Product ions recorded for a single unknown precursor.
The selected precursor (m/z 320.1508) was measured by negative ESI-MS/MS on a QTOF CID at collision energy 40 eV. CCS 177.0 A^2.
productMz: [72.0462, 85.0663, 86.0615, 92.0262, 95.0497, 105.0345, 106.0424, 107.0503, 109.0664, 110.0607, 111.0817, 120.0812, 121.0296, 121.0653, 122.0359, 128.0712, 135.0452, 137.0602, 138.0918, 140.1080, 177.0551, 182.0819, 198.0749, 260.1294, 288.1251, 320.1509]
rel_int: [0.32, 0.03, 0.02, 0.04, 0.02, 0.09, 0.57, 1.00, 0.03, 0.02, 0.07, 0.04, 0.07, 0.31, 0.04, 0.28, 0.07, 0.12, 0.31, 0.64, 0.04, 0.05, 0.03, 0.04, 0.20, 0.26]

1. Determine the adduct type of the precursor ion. [M-H]-
2. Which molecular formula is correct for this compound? C17H23NO5
3. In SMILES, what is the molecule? C1CN(C(=O)C(C)OCc2cccc(OC)c2)CCC1C(=O)O
